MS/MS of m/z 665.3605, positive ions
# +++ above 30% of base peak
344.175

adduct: [2M+Na]+
formula: C17H24FN3O2
fragments: 344.175 C17H24FN3NaO2+
instrument: Bruker timsTOF Pro 2
collision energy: stepped 20/40/60 eV
ccs: 240.6
